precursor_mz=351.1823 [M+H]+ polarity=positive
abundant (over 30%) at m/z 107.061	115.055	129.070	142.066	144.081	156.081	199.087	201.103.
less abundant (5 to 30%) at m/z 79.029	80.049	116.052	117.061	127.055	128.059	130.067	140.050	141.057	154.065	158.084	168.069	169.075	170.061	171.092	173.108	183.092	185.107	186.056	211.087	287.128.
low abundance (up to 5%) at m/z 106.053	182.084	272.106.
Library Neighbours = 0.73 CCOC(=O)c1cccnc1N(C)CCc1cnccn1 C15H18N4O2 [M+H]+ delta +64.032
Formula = C20H22N4O2
Fragments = 201.103 C12H13N2O+, 156.081 C11H10N+, 107.061 C6H7N2+
Smiles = CCOC(=O)c1c(N(C)CCc2cnccn2)nc2ccccc2c1C
Name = ethyl 4-methyl-2-{methyl[2-(pyrazin-2-yl)ethyl]amino}quinoline-3-carboxylate
Instrument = Bruker timsTOF Pro 2
Collision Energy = 60 eV
Ccs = 180.8
